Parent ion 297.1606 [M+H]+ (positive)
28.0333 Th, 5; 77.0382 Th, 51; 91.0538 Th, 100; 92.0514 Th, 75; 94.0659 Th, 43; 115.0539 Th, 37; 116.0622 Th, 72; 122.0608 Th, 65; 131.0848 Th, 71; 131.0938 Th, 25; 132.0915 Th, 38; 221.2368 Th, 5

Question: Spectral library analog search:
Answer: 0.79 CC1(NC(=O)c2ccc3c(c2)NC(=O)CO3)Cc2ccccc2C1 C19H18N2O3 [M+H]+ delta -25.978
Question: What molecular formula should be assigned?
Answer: C18H20N2O2
Question: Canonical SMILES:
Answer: Cc1cccn(CC(=O)NC2CCCc3ccccc32)c1=O
Question: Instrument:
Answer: Bruker timsTOF Pro 2
Question: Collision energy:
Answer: 60 eV
Question: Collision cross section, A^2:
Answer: 240.7
